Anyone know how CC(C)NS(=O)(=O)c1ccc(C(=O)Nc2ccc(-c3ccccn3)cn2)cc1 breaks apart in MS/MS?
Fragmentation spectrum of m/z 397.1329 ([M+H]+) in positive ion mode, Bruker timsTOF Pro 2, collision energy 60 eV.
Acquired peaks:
184.009(16),162.092(18),155.062(100) C10H7N2+,138.986(5) C6H3O2S+,128.050(14),121.029(21),120.046(23) C7H6NO+,105.034(11) C7H5O+,93.034(7),92.051(9) C6H6N+,78.035(6) C5H4N+,77.040(8) C6H5+
CCS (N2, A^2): 205.6
